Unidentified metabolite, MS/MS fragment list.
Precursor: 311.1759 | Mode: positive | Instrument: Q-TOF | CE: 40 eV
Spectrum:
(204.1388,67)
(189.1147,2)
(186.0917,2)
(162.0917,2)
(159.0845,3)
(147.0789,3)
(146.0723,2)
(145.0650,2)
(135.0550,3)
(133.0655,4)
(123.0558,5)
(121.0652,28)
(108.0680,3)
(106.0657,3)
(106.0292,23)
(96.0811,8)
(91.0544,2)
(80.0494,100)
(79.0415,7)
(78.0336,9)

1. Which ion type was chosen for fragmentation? [M+H]+
2. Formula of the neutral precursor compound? C19H22N2O2
3. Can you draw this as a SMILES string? COc1ccc(C2CCCCCN2C(=O)c2ccncc2)cc1
